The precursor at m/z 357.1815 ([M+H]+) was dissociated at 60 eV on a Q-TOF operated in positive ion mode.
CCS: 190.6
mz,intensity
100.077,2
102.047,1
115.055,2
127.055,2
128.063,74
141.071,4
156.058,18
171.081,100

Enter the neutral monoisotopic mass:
356.1736
Formula:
C20H24N2O4
Write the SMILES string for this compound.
COc1ccc2cc(CNC(=O)C3(O)CCCN(C(C)=O)C3)ccc2c1
